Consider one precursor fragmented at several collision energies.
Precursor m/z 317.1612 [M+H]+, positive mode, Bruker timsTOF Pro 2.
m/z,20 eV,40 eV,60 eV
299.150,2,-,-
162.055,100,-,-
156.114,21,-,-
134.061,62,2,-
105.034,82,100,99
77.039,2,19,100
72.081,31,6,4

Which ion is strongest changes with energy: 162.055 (C9H8NO2+) at the low end, 77.039 (C6H5+) at the high end.
Fragments: 162.055 C9H8NO2+, 156.114 C7H14N3O+, 134.061 C8H8NO+, 105.034 C7H5O+, 77.039 C6H5+, 72.081 C4H10N+
Formula: C16H20N4O3
Smiles: Cc1noc(C(NC(=O)CNC(=O)c2ccccc2)C(C)C)n1
